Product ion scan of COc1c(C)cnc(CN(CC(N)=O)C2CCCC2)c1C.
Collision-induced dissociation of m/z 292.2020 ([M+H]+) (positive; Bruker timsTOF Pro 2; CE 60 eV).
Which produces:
77.0397,91; 79.0551,5; 91.0554,53; 93.0709,79; 94.0422,9; 103.0551,4; 106.0658,5; 118.0660,5; 120.0816,100; 135.0684,5; 136.0765,13; 150.0923,34
